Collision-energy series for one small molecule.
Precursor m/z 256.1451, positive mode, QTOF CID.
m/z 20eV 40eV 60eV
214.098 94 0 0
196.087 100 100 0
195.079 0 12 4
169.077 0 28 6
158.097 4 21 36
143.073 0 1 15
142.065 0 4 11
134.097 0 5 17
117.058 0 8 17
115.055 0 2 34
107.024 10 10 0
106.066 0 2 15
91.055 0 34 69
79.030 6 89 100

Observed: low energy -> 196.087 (C12H10N3+) base peak; high energy -> 79.030 (C4H3N2+) base peak.
How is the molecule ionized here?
[M+H]+
Based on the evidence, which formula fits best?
C15H17N3O
Proposed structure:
CC(C)c1cccc(C)c1NC(=O)c1cnccn1
